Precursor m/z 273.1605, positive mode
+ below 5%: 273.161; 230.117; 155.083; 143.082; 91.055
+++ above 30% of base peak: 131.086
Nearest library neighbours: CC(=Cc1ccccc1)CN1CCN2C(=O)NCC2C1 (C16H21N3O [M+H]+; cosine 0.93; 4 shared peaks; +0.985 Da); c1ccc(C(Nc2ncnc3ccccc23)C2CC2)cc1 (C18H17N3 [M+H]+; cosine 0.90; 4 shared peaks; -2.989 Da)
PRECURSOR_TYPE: [M+H]+
Exact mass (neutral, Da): 272.1525
What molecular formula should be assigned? C16H20N2O2
Can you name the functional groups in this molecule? amide; lactam; benzene ring
Enter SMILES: N1(C)CC(C(=O)NCc2ccc3c(c2)CCC3)CC1=O
Instrument: Bruker timsTOF Pro 2
Which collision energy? 20 eV
CCS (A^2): 174.2
